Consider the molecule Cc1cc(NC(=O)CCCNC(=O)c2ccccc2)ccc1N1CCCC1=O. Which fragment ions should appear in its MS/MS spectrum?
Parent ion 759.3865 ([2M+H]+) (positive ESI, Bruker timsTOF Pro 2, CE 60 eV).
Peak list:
Mass, height
105.0343, 100
191.1185, 85
258.1606, 14
259.1450, 9
190.0864, 6
77.0381, 5
87.0443, 3
106.0649, 2
CCS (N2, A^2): 270.1
